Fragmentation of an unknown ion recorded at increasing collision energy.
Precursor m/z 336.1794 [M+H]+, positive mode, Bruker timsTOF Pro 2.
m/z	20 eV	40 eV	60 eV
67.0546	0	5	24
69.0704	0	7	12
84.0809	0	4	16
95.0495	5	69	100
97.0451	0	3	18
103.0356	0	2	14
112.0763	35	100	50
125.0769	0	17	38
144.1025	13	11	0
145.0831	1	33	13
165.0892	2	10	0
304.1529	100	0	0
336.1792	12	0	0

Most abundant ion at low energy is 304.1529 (C15H21F3NO2+); at high energy it is 95.0495 (C6H7O+).
{"fragments": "304.1529 C15H21F3NO2+, 165.0892 C8H12F3+, 145.0831 C8H11F2+, 144.1025 C7H14NO2+, 112.0763 C6H10NO+, 103.0356 C5H5F2+, 97.0451 C6H6F+, 95.0495 C6H7O+", "formula": "C16H24F3NO3", "smiles": "COC(=O)C1CCCC1NC(=O)CC1CCC(C(F)(F)F)CC1"}
